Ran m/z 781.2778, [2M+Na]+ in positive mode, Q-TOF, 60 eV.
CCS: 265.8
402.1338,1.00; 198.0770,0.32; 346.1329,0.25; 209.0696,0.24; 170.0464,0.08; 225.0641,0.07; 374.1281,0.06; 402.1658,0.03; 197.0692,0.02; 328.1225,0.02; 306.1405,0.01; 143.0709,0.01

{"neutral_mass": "379.1445", "formula": "C20H18FN5O2", "fragments": "402.1338 C20H18FN5NaO2+; 198.0770 C10H8N5+; 170.0464 C8H4N5+", "groups": "amide, lactam, benzene ring, aryl fluoride", "smiles": "O=C(Nc1ccccc1N1CCCC1=O)c1cn(Cc2cccc(F)c2)nn1"}
